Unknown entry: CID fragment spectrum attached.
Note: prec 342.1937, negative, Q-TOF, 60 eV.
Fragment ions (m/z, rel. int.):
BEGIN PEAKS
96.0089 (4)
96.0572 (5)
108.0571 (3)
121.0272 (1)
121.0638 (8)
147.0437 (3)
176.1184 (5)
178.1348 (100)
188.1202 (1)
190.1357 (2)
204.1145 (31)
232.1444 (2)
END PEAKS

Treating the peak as [M-H]- leaves a neutral of 342.1937 + 1.0073 = 343.2010 Da.
How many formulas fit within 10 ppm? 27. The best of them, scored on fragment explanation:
C18H25N5O2 +0.4 ppm, 100%
C15H26FN5O3 -2.9 ppm, 100%
C16H30N3O3P -4.4 ppm, 100%
Candidate C18H25N5O2 preferred (+0.4 ppm, RDBE 9); candidates such as C15H26FN5O3 achieve the same coverage only with more heteroatom kinds.
Fragment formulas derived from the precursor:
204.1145 C11H14N3O-, loss of C7H10N2O
178.1348 C10H16N3-, loss of C8H8N2O2
176.1184 C10H14N3-, loss of C8H10N2O2
96.0572 C4H6N3-, loss of C14H18N2O2
Confirmed: O=C(CCc1nc(C2CC2)no1)Nc1cc(C2CCCCCC2)[nH]n1 (C18H25N5O2).
